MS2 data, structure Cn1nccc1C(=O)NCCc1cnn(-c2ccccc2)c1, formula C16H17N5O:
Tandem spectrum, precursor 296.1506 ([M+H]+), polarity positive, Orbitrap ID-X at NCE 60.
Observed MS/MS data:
109.0394,100 C5H5N2O+
95.0489,16
104.0492,13
171.0919,12 C11H11N2+
54.0336,10 C3H4N+
130.0651,7
68.0492,6
144.0807,6
127.0502,5
156.0681,4 C10H8N2+
155.0602,4 C10H7N2+
77.0383,4 C6H5+
83.0601,3 C4H7N2+
106.0653,3
117.0697,3
143.0728,3
105.0445,3
115.0540,2
